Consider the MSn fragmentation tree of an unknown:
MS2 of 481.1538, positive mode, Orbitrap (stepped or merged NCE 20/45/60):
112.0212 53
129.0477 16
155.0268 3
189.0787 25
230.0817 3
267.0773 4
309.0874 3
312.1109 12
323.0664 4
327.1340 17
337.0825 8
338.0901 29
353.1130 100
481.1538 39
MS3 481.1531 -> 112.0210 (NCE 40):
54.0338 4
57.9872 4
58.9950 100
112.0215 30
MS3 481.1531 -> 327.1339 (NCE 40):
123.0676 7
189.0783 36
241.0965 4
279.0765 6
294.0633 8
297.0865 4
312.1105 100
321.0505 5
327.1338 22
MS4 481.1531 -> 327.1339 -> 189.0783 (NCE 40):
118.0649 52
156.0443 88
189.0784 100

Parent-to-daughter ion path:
C24H25N4O5S+ -(C19H19N3O5)-> C5H6NS+
C24H25N4O5S+ -(C6H6N2OS)-> C18H19N2O4+ -(C7H8NO2)-> C11H11NO2+
1. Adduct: [M+H]+
2. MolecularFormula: C24H24N4O5S
3. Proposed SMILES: COc1cc(Oc2ccnc3cc(OC)c(OC)cc23)ccc1NC(=O)NC(C)c1nccs1
